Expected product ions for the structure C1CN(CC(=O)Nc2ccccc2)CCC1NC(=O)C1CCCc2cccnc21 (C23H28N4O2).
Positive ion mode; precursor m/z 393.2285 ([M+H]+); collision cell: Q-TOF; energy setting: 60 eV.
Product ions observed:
m/z: 70.0658,77.0389,84.0811,96.0812,106.0654,115.0546,117.0576,130.0657,132.0810,139.0869,159.0919,160.0761
norm. int.: 4,3,5,25,37,3,46,10,100,24,5,33
label: C4H8N+,C6H5+,C5H10N+,C6H10N+,C7H8N+,C9H7+,C8H7N+,C9H8N+,C9H10N+,C7H11N2O+,C10H11N2+,C10H10NO+
